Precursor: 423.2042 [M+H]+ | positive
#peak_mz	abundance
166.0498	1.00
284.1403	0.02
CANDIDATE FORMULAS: C12H29ClF2N8O4 (+0.2 ppm), C13H24F6N8O (-1.9 ppm), C21H23FN8O (-2.3 ppm), C23H26N4O4 (+3.6 ppm); 61 CHNOPSFCl formulas within 5 ppm
FORMULA: C23H26N4O4
FRAGMENTS: 166.0498 C8H8NO3+
SMILES: COc1cc(=O)n(C)cc1C(=O)N1CCC(Cn2c(C)nc3ccccc3c2=O)CC1
INSTRUMENT: Orbitrap ID-X
COLLISION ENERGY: NCE 30
